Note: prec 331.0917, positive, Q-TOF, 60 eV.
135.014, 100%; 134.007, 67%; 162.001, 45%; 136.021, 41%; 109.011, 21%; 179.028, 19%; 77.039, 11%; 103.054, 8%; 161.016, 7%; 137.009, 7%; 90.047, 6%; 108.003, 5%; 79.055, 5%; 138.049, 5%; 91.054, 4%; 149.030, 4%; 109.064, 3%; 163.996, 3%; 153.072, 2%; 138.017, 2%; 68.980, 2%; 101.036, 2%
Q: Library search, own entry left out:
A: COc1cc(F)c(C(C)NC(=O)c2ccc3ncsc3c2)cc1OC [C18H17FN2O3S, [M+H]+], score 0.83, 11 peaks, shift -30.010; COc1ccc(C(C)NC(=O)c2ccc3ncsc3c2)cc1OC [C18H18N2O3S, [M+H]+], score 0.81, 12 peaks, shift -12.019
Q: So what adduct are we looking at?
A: [M+H]+
Q: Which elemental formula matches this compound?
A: C17H15FN2O2S
Q: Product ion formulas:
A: 135.014 C7H5NS+, 103.054 C8H7+, 90.047 C7H6+
Q: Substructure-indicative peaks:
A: 91.054 = benzyl/tropylium
Q: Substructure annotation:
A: amide; methoxy; benzene ring; thiazole
Q: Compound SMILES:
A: COc1cccc(C(CF)NC(=O)c2ccc3ncsc3c2)c1
Q: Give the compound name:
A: N-[2-fluoro-1-(3-methoxyphenyl)ethyl]-1,3-benzothiazole-6-carboxamide
